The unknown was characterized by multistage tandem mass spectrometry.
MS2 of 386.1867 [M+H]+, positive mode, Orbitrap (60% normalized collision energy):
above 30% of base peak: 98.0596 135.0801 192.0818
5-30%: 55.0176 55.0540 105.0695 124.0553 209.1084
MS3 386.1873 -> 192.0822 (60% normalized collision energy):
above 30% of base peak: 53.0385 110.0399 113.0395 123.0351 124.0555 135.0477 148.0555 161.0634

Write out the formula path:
C21H25FN3O3+ -(C10H14N2O2)-> C11H11FNO+
1. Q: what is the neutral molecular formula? C21H24FN3O3
2. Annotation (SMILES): COc1ccc(CCNC(=O)NCC2CC(=O)N(c3ccc(F)cc3)C2)cc1
